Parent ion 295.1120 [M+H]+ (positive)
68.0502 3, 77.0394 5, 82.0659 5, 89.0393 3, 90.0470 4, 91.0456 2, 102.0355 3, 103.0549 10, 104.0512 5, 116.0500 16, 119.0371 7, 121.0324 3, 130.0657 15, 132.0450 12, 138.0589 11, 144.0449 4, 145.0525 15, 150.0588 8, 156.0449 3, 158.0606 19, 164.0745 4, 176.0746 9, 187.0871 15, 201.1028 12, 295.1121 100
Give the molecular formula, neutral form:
C14H18N2O3S
Which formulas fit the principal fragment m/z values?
158.0606 C10H8NO+; 130.0657 C9H8N+; 116.0500 C8H6N+
Unsaturation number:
7
Which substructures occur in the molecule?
sulfone, tertiary amine, nitrile, benzene ring
Structure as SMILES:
CCS(=O)(=O)CCN1CC(Oc2ccc(C#N)cc2)C1
Instrument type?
Bruker timsTOF Pro 2
CE:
20/40/60 eV combined
Collision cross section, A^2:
177.7
